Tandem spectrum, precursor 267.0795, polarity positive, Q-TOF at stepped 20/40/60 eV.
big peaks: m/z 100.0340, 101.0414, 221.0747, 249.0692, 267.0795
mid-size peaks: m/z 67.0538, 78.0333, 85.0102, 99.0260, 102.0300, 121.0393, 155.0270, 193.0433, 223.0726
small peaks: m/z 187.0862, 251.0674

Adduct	[M+H]+
Formula	C12H14N2O3S
Name	5-{[(thiolan-2-yl)methyl]carbamoyl}pyridine-2-carboxylic acid
Smiles	O=C(NCC1CCCS1)c1ccc(C(=O)O)nc1
